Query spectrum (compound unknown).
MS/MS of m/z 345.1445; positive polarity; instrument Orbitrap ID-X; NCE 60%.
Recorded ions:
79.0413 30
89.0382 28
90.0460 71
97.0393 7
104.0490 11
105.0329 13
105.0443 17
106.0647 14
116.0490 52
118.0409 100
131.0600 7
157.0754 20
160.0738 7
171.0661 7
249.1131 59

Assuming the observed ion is [M+H]+, M is 345.1445 - 1.0073 = 344.1372 Da.
Within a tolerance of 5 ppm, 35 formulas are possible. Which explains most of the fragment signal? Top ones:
C11H20N8O3S -2.0 ppm, 99%
C12H21N6O4P +3.0 ppm, 99%
C19H16N6O -3.9 ppm, 100%
C11H17FN8O4 +4.5 ppm, 85%
The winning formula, C19H16N6O, shows a -3.9 ppm deviation and RDBE 15.
My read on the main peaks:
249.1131 C15H13N4+, loss of C4H4N2O
116.0490 C8H6N+, loss of C11H11N5O
90.0460 C7H6+, loss of C12H11N6O
89.0382 C7H5+, loss of C12H12N6O
79.0413 C5H5N+, loss of C14H12N5O
Suggested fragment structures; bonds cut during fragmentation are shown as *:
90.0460 *Cc1ccc(*)cc1
89.0382 *Cc1ccc(*)cc1
79.0413 *c1ccncc1
Annotation: c1(Cn2cccn2)ccc(C(=O)Nc2cc(-c3ccncc3)[nH]n2)cc1, C19H16N6O
